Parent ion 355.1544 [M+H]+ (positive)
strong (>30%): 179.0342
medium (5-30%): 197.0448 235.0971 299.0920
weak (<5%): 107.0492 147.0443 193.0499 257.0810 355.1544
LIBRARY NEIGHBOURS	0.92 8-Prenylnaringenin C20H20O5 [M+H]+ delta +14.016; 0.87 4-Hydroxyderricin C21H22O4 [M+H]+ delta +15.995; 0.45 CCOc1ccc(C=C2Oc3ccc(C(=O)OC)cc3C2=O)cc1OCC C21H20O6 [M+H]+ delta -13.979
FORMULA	C21H22O5
FRAGMENTS	299.0920 C17H15O5+; 235.0971 C13H15O4+; 179.0342 C9H7O4+
RDBE	11
GROUPS	ketone; phenol; methoxy; benzene ring; prenyl
SMILES	O=C1CC(c2ccc(O)cc2)Oc2c(CC=C(C)C)c(O)cc(OC)c21
NAME	Isoxanthohumol(Sophora)
INSTRUMENT	Orbitrap ID-X
COLLISION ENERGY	NCE 30
